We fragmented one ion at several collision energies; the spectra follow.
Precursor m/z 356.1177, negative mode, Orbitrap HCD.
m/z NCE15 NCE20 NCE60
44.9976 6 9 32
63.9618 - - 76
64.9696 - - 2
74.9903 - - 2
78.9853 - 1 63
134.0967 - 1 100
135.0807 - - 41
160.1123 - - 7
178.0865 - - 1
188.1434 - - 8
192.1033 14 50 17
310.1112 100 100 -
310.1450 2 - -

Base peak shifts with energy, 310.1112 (C15H20NO4S-) first, then 134.0967 (C9H12N-) at the top of the ramp.
adduct	[M+HCOO]-
fragments	310.1112 C15H20NO4S-, 192.1033 C11H14NO2-, 135.0807 C9H11O-, 134.0967 C9H12N-, 78.9853 CH3O2S-, 63.9618 O2S-
formula	C15H21NO4S
smiles	CC(C)c1ccc(OCC(=O)NC2CCS(=O)(=O)C2)cc1
